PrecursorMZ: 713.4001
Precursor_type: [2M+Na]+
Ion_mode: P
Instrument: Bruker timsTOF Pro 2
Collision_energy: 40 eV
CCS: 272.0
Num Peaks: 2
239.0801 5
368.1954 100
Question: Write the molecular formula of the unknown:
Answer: C19H27N3O3
Question: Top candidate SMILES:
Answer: COC1CCN(C(=O)NCCN2CCc3ccccc3C2=O)C(C)C1
